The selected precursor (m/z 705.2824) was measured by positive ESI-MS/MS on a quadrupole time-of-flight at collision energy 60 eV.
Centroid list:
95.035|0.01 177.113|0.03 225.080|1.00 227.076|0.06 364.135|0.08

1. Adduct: [2M+Na]+
2. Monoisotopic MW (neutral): 341.1461
3. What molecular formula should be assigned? C17H24FNO3S
